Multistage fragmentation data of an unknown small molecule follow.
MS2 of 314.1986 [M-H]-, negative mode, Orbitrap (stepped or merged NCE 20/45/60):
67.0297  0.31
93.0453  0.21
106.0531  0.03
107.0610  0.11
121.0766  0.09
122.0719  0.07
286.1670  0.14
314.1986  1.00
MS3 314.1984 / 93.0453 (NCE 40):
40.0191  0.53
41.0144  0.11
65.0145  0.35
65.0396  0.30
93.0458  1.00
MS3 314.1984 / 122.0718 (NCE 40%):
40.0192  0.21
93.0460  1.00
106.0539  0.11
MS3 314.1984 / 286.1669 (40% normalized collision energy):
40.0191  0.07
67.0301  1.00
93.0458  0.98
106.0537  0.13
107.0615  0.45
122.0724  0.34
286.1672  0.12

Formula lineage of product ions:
C17H24N5O-, minus C12H19N3O gives C5H5N2-
C17H24N5O-, minus C11H16N2O gives C6H8N3-
C17H24N5O-, minus C2H4 gives C15H20N5O-
FORMULA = C17H25N5O
NAME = rac-(1R,2R)-2-{[(5-cyclobutyl-1H-pyrazol-3-yl)methyl]amino}-4-[(1H-pyrazol-1-yl)methyl]cyclopentan-1-ol
SMILES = OC1CC(Cn2cccn2)CC1NCc1cc(C2CCC2)[nH]n1
